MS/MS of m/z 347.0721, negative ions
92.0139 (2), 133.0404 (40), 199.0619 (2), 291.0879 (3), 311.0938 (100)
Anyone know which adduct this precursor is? [M+Cl]-. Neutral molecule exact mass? 312.1023. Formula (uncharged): C16H13FN4O2. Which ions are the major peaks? 311.0938 C16H12FN4O2-, 291.0879 C16H11N4O2-. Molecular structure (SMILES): Oc1cccc(Nc2ncc(F)c(Nc3cccc(O)c3)n2)c1. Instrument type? Orbitrap ID-X. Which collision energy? merged NCE 15/20/60.
